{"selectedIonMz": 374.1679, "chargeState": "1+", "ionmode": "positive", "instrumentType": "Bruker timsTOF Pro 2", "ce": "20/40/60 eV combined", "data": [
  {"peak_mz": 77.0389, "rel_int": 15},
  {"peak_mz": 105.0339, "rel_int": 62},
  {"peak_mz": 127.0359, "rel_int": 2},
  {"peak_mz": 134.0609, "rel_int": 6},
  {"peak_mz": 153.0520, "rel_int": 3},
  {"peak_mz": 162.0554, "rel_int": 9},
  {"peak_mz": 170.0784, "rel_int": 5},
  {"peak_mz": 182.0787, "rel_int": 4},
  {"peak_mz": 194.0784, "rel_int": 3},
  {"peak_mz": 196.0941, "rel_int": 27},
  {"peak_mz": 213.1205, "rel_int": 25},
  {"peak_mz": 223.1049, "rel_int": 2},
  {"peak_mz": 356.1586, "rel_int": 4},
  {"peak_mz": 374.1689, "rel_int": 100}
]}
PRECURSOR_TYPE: [M+H]+
Chemical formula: C20H21F2N3O2
Proposed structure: CN1CCC(NC(=O)CNC(=O)c2ccccc2)C1c1ccc(F)c(F)c1
